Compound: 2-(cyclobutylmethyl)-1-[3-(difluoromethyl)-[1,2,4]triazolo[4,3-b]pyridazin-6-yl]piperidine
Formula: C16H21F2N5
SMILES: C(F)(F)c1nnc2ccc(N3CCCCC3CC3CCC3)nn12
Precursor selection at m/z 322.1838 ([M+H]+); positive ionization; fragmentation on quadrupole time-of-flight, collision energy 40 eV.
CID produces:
mz,intensity
81.070,6
82.065,10
83.073,31
84.081,17
110.096,7
122.096,7
123.036,7
124.112,30
131.042,7
149.108,6
151.042,17
152.144,18
171.048,26
186.059,7
198.059,20
226.115,9
233.108,6
252.105,19
294.153,87
322.185,100
Ion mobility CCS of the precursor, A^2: 177.0
